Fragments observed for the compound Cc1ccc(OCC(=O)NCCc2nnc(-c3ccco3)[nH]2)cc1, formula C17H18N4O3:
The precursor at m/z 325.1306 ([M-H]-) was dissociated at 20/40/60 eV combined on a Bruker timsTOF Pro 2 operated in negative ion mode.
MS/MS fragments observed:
**tall, over 30%** 177.078 [C8H9N4O-] / 325.130 [C17H17N4O3-]
**medium, 5 to 30%** 107.050 [C7H7O-] / 147.044 [C9H7O2-] / 148.052 [C7H6N3O-] / 160.051 [C8H6N3O-] / 267.124 [C15H15N4O-]
**short, up to 5%** 120.058 [C6H6N3-] / 149.082 [C7H9N4-]
Collision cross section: 187.5
